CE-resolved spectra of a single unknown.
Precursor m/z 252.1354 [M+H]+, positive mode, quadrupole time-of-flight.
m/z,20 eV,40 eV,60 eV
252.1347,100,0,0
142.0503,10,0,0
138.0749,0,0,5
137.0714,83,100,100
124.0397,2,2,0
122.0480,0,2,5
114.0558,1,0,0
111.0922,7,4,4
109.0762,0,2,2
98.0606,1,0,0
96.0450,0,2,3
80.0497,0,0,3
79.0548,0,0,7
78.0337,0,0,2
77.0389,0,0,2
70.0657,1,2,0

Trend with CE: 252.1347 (C12H18N3O3+) dominant early, 137.0714 (C7H9N2O+) dominant late.
Determine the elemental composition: C12H17N3O3. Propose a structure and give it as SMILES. Cc1nn(C)c(C)c1C(=O)N1CCC(C(=O)O)C1.
